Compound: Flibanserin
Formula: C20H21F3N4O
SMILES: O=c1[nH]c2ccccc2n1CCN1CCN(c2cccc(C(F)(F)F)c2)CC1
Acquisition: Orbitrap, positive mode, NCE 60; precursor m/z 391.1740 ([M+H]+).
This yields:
[57.0697,2]; [84.0806,6] <C5H10N+>; [119.0603,78] <C7H7N2+>; [133.0760,8] <C8H9N2+>; [161.0711,100] <C9H9N2O+>; [172.0372,3] <C8H5F3N+>; [200.0686,3] <C10H9F3N+>; [228.0876,2] <C11H11F3N2+>
